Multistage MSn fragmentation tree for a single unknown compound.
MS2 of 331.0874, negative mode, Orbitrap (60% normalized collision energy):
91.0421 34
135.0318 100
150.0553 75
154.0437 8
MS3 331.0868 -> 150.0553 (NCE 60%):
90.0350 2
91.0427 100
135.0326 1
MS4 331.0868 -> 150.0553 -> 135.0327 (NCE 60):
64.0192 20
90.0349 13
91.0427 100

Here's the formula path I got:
C15H15N4O3S- -(C7H7N3OS)-> C8H8NO2- -(CH3)-> C7H5NO2-
Question: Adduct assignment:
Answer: [M-H]-
Question: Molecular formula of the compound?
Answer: C15H16N4O3S
Question: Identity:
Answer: methyl 4-{[(2-methyl-2,6-dihydro-4H-thieno[3,4-c]pyrazol-3-yl)carbamoyl]amino}benzoate
Question: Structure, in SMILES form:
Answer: COC(=O)c1ccc(NC(=O)Nc2c3c(nn2C)CSC3)cc1
